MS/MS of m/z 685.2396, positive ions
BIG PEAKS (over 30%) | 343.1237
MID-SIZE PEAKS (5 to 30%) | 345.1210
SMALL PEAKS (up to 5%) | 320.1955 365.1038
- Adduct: [2M+H]+
- What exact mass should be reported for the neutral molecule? 342.1150
- What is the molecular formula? C17H18N4O2S
- Instrument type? Bruker timsTOF Pro 2
- Energy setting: 20 eV
- Collision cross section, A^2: 252.5
